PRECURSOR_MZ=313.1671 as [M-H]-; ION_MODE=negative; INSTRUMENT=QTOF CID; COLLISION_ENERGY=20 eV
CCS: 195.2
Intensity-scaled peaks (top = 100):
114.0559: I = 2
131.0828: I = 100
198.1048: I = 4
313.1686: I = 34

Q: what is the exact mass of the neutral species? 314.1743
Formulas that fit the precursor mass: C17H22N4O2 (+0.3 ppm), C9H24ClFN8O (-0.6 ppm), C14H26ClF3N2 (+2.3 ppm), C15H27N2O3P (-4.9 ppm); 29 CHNOPSFCl formulas within 10 ppm
Q: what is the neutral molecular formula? C17H22N4O2
Which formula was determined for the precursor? C17H21N4O2-
Fragmentation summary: 198.1048 C12H12N3-; 131.0828 C5H11N2O2-
Note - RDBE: 9
Key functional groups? alcohol, aniline nitrogen, urea, benzene ring, pyridine
Report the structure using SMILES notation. CC(CCO)NC(=O)NCc1ccc(Nc2ccncc2)cc1
Which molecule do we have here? 3-(4-hydroxybutan-2-yl)-1-({4-[(pyridin-4-yl)amino]phenyl}methyl)urea
